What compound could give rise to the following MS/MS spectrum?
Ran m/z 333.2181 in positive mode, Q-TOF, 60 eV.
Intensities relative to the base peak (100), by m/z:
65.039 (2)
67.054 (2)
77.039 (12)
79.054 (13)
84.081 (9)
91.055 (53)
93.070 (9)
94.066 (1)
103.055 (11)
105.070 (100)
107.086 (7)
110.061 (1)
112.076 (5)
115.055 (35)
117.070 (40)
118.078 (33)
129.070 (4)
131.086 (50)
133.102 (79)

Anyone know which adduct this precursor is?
[M+H]+
What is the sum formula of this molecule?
C19H28N2O3
Functional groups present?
amide; carbamate; benzene ring; piperidine
In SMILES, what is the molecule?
CCOC(=O)N1CCC(C(=O)NC(C)c2cc(C)ccc2C)CC1
Identified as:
ethyl 4-{[1-(2,5-dimethylphenyl)ethyl]carbamoyl}piperidine-1-carboxylate
